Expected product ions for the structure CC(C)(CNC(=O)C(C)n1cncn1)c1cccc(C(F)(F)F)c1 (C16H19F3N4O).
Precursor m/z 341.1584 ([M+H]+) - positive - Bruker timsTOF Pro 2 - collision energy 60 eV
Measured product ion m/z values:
159.042 100
109.045 13
133.045 9
70.040 7
153.052 6
173.058 4
146.053 3
139.036 2
CCS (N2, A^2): 173.0
